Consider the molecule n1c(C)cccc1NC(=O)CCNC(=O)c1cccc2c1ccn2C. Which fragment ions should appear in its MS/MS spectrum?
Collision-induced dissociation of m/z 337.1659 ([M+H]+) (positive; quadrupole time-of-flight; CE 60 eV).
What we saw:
abundant (30-100%): [130.066 [C9H8N+]]
less abundant (5-30%): [158.061 [C10H8NO+] 128.050 [C9H6N+] 109.076 [C6H9N2+] 103.054 92.050 [C6H6N+] 77.039 [C6H5+]]
